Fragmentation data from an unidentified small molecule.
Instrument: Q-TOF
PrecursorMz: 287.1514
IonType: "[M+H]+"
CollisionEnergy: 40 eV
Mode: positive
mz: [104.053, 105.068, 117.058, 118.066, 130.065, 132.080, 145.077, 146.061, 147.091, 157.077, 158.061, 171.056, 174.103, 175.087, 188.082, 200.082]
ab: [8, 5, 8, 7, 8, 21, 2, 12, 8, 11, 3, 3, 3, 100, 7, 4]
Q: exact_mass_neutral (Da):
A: 286.1430
Q: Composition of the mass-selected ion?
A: C15H19N4O2+
Q: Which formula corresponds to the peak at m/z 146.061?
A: C9H8NO+
Q: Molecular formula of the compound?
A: C15H18N4O2
Q: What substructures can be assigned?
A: lactam; aniline nitrogen; benzene ring
Q: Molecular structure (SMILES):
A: CC(C)c1nc(CNc2ccc3c(c2)C(=O)NCC3)no1
Q: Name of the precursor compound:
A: 7-({[5-(propan-2-yl)-1,2,4-oxadiazol-3-yl]methyl}amino)-1,2,3,4-tetrahydroisoquinolin-1-one
